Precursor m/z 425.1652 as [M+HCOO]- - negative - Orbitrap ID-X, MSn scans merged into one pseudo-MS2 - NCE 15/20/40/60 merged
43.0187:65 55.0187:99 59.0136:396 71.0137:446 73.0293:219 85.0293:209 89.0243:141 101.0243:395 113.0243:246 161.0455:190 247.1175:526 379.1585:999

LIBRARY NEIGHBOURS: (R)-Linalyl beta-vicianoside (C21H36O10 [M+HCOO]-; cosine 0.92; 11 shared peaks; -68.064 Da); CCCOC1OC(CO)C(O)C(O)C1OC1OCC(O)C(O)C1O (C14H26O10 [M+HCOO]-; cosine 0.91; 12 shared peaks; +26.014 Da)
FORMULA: C16H28O10
FRAGMENTS: 247.1175 C11H19O6-; 161.0455 C6H9O5-; 113.0243 C5H5O3-; 101.0243 C4H5O3-; 85.0293 C4H5O2-; 73.0293 C3H5O2-; 71.0137 C3H3O2-; 59.0136 C2H3O2-
DIAGNOSTIC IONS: 113.0243 = hexuronic-acid or hexose ring fragment, 59.0136 = acetate or sugar cross-ring ion
GROUPS: alcohol, glycoside
SMILES: C1(O)C(OCC2OC(OC(C)(C)C=C)C(O)C(O)C2O)OCC1(O)CO
